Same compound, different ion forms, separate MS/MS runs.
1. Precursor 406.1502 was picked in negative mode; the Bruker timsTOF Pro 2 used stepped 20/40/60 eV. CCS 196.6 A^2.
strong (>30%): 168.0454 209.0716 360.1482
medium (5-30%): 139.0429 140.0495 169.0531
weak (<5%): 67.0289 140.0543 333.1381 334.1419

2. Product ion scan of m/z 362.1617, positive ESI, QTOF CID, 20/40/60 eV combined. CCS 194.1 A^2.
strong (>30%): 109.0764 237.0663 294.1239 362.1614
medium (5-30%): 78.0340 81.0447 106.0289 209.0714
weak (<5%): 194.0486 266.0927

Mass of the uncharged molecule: 361.1520 from 406.1502 as [M+HCOO]-, 361.1544 from 362.1617 as [M+H]+.
FORMULA: C20H19N5O2
FRAGMENTS: from the [M+H]+ precursor, 294.1239 C17H16N3O2+, 237.0663 C14H9N2O2+, 209.0714 C13H9N2O+, 109.0764 C6H9N2+, 81.0447 C4H5N2+
SMILES: Cc1noc2nc(-c3ccccc3)cc(C(=O)NCCCn3cccn3)c12
